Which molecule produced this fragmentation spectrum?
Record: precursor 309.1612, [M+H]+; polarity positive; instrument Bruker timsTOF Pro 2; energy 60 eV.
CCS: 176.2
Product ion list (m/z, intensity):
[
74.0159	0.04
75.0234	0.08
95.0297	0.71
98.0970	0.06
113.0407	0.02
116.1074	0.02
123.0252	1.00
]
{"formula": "C16H21FN2O3", "smiles": "CC1CN(C(=O)CCNC(=O)c2ccc(F)cc2)CC(C)O1", "name": "N-[3-(2,6-dimethylmorpholin-4-yl)-3-oxopropyl]-4-fluorobenzamide"}
